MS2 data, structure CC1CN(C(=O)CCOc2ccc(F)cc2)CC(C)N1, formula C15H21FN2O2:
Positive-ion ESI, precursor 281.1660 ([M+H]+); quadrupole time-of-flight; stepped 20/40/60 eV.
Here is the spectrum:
m_z = { 74.016, 75.023, 77.039, 95.030, 97.046, 98.097, 112.076, 113.108, 115.124, 125.040, 139.124, 141.103, 152.108, 166.067, 167.051, 169.134, 224.109, 264.141, 281.167 };
RelativeIntensity = { 2, 4, 3, 31, 12, 12, 6, 5, 68, 25, 2, 4, 2, 5, 9, 25, 35, 21, 100 };
ann = ["", "C6H3+", "", "C6H4F+", "C6H6F+", "C6H12N+", "C6H10NO+", "C6H13N2+", "C6H15N2+", "C7H6FO+", "C8H15N2+", "C7H13N2O+", "", "C9H9FNO+", "C9H8FO2+", "C9H17N2O+", "C12H15FNO2+", "C15H19FNO2+", "C15H22FN2O2+"]
